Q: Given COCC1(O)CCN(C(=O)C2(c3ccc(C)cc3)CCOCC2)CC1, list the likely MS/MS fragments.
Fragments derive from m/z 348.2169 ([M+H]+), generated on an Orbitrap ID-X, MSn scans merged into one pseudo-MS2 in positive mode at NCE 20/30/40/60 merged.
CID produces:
m, 5-30%: 157.101 [C12H13+]	142.078 [C11H10+]	141.070 [C11H9+]	128.107 [C7H14NO+]
s, >30%: 175.112 [C12H15O+]	105.070 [C8H9+]	117.070 [C9H9+]	91.054 [C7H7+]	145.101 [C11H13+]	131.086 [C10H11+]	119.085 [C9H11+]	115.054 [C9H7+]
